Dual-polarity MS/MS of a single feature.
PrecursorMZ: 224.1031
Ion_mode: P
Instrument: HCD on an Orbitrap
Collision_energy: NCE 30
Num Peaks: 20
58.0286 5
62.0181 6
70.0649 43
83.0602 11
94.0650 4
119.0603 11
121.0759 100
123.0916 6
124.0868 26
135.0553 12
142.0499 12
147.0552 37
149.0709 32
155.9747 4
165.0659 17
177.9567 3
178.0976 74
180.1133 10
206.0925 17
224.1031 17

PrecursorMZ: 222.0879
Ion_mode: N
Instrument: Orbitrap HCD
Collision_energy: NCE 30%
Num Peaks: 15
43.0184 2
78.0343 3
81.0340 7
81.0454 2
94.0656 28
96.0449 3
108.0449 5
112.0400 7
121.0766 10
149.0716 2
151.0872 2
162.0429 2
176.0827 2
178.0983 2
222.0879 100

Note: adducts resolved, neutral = 223.0958 from 224.1031 as [M+H]+; 223.0952 from 222.0879 as [M-H]-.
FORMULA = C10H13N3O3
FRAGMENTS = from the [M-H]- precursor, 121.0766 C7H9N2-, 112.0400 C5H6NO2-, 108.0449 C6H6NO-, 81.0340 C5H5O-
SMILES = n1(C)cc(C2C(C(=O)O)CC(=O)N2C)cn1
